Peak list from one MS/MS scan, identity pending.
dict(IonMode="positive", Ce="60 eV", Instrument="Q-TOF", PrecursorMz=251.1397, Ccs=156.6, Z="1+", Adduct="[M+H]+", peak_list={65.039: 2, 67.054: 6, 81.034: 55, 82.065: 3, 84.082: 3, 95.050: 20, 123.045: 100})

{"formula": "C13H18N2O3", "smiles": "Cc1cc(C(=O)N2CCC(C(N)=O)CC2)c(C)o1"}
